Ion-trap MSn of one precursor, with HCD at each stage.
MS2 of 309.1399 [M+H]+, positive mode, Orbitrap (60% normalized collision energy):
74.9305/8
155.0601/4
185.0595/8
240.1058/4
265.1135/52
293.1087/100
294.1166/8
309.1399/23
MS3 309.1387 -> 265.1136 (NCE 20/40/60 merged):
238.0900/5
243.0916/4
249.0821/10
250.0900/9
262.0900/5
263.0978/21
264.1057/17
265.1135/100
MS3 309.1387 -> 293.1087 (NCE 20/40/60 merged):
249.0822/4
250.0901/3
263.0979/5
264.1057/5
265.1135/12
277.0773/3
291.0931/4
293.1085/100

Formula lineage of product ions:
C19H18FN2O+ -(C2H4O)-> C17H14FN2+
C19H18FN2O+ -(CH4)-> C18H14FN2O+
formula: C19H17FN2O
smiles: COc1cccc(N2CCc3c(C)nc4c(F)cccc4c32)c1
